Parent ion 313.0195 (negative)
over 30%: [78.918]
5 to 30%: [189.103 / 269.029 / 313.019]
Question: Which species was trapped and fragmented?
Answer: [M-H]-
Question: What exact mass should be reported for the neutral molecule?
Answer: 314.0266
Question: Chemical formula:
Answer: C12H15BrN2O3
Question: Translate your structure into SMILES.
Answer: CCC(C)C(NC(=O)c1ccc(Br)cn1)C(=O)O
Question: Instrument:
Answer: Bruker timsTOF Pro 2
Question: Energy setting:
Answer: stepped 20/40/60 eV
Question: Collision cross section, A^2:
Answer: 169.6
